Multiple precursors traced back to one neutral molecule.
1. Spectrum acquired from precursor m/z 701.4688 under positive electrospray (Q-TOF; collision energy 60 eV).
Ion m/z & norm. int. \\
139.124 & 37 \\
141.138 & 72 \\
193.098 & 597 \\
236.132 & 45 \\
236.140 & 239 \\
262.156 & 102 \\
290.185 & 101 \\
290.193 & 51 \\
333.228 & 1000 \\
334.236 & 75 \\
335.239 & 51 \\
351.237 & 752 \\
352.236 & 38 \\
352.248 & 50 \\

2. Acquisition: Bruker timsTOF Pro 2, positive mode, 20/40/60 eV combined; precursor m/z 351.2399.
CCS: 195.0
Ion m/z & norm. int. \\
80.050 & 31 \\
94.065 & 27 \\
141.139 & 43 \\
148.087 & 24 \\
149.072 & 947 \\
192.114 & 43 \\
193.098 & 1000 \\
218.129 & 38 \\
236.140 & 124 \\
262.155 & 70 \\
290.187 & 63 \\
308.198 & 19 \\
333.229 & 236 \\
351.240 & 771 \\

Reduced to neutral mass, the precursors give 350.2308 from 701.4688 as [2M+H]+, 350.2326 from 351.2399 as [M+H]+.
Q: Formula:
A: C18H30N4O3
Q: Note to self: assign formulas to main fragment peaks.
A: from the [M+H]+ precursor, 333.229 C18H29N4O2+, 262.155 C14H20N3O2+, 236.140 C12H18N3O2+, 193.098 C10H13N2O2+, 149.072 C8H9N2O+
Q: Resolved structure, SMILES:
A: c12c(C(=O)N3CCN(CC(C)(C)O)CC3)nn(C)c1C(C)OC(C)C2
